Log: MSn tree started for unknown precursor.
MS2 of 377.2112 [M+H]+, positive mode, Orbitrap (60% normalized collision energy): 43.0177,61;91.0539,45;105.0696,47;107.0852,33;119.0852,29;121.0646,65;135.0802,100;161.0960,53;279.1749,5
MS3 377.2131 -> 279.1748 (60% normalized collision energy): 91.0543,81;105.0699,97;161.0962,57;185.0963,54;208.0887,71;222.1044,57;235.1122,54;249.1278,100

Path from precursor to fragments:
C22H30FO4+ -(C2H7FO3)-> C20H23O+
FORMULA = C22H29FO4
NAME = fluorometholone
SMILES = CC(=O)C1(O)CCC2C3CC(C)C4=CC(=O)C=CC4(C)C3(F)C(O)CC21C
